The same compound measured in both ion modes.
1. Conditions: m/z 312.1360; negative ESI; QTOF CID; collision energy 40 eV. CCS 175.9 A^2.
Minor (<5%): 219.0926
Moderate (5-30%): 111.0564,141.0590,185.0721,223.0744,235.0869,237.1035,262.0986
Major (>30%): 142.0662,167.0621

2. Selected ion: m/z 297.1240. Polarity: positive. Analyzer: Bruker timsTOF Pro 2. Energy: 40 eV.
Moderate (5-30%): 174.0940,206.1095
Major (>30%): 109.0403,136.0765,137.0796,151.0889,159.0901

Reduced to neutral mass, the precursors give 313.1433 from 312.1360 as [M-H]-; 313.1433 from 297.1240 as [M+H-NH3]+.
{"formula": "C17H19N3O3", "fragments": "from the [M-H]- precursor, 237.1035 C15H13N2O-, 235.0869 C15H11N2O-, 185.0721 C11H9N2O-, 167.0621 C11H7N2-, 142.0662 C10H8N-", "smiles": "COC1CC(C(N)=O)N(C(=O)c2ccc(-c3ccccc3)[nH]2)C1"}
